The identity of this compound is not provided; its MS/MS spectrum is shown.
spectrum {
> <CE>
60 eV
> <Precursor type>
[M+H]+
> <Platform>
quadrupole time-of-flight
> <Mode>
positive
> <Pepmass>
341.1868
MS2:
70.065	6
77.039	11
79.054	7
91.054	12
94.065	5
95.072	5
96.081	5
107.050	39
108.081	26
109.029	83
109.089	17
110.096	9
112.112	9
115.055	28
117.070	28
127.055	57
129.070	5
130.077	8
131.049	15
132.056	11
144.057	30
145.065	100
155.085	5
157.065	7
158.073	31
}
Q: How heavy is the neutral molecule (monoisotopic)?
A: 340.1787
Q: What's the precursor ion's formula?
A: C20H25N2O3+
Q: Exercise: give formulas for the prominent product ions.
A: 145.065 C10H9O+; 127.055 C10H7+; 109.029 C6H5O2+
Q: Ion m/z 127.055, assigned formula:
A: C10H7+
Q: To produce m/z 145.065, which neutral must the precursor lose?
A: C10H16N2O2
Q: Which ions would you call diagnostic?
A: 91.054 = benzyl/tropylium
Q: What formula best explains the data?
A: C20H24N2O3
Q: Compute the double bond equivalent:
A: 10
Q: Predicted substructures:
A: amide, tertiary amine, benzene ring, piperidine, furan
Q: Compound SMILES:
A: Cc1ccc(C(=O)NC2CC3(CCN(C)CC3)Oc3ccccc32)o1
